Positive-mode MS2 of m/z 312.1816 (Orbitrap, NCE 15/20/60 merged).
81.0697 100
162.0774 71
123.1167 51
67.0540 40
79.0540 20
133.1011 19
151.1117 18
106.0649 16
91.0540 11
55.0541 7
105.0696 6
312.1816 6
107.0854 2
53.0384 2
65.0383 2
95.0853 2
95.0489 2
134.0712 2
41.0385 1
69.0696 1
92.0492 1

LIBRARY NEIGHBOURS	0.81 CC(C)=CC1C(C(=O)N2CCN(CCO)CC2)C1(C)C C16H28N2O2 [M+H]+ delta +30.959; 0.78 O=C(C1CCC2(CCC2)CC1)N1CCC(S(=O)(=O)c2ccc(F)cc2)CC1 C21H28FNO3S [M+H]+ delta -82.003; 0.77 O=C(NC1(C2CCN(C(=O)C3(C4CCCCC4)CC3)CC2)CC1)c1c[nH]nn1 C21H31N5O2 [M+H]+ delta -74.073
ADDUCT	[M+H]+
FORMULA	C17H21N5O
FRAGMENTS	162.0774 C7H8N5+, 123.1167 C9H15+, 81.0697 C6H9+, 79.0540 C6H7+, 67.0540 C5H7+
SMILES	n1n[nH]nc1-c1ccccc1NC(=O)C1CCC(C2CC2)CC1
